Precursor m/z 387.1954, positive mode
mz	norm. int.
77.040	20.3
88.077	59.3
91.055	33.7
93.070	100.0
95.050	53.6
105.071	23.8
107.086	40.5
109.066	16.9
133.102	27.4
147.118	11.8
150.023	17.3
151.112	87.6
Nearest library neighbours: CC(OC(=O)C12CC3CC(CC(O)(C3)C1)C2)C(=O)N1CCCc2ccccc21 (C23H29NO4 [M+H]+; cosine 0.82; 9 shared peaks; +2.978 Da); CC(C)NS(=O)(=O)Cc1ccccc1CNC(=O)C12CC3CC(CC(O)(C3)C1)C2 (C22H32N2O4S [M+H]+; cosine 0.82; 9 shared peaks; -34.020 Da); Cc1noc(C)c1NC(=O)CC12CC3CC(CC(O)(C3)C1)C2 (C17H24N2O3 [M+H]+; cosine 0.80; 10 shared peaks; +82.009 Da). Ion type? [M+H]+. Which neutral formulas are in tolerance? C18H30N2O5S (+1.5 ppm), C10H25F2N10O2P (+3.5 ppm), C19H31FN2OS2 (+5.0 ppm), C18H30F4O2S (-5.5 ppm), C17H31N4O2PS (-6.2 ppm); 84 CHNOPSFCl formulas within 10 ppm. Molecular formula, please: C18H30N2O5S. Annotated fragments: 151.112 C10H15O+; 133.102 C10H13+; 107.086 C8H11+; 105.071 C8H9+; 95.050 C6H7O+; 93.070 C7H9+; 91.055 C7H7+; 88.077 C4H10NO+. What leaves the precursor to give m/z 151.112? C8H16N2O4S. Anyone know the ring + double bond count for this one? 5. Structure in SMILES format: O=C(CC12CC3CC(CC(O)(C3)C1)C2)NCCS(=O)(=O)N1CCOCC1. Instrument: Bruker timsTOF Pro 2. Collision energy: 60 eV. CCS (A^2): 193.2.
